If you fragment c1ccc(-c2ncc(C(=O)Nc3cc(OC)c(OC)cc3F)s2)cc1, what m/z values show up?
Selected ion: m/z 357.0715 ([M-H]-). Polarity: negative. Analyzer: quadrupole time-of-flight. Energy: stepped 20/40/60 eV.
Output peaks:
STRONG (over 30%) at m/z 160.0227 [C9H6NS-].
MEDIUM (5 to 30%) at m/z 307.0186 [C16H7N2O3S-] / 342.0490 [C17H11FN2O3S-] / 357.0721 [C18H14FN2O3S-].
WEAK (up to 5%) at m/z 185.0182 [C10H5N2S-] / 327.0244 [C16H8FN2O3S-].
Ion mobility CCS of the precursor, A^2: 188.8
